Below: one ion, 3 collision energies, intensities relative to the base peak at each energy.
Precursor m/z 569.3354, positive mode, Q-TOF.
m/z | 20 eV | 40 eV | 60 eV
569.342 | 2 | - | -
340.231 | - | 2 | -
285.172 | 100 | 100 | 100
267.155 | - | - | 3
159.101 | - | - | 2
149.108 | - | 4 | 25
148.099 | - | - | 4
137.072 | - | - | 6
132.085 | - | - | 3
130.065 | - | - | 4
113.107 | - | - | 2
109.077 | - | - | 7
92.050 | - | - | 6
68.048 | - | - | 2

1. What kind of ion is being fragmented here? [2M+H]+
2. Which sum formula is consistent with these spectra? C16H20N4O
3. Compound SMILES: C(c1cccnc1)N(C(=O)Cc1c(C)n[nH]c1C)C1CC1
